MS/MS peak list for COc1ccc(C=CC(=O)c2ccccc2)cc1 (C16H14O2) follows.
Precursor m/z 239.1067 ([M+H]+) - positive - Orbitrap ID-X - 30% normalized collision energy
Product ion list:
[(239.107; 39)[C16H15O2+] (221.097; 6)[C16H13O+] (211.112; 4)[C15H15O+] (161.060; 85)[C10H9O2+] (137.060; 2) (133.065; 15)[C9H9O+] (131.049; 18)[C9H7O+] (105.033; 100)[C7H5O+] (103.054; 4)[C8H7+] (95.049; 5)[C6H7O+]]
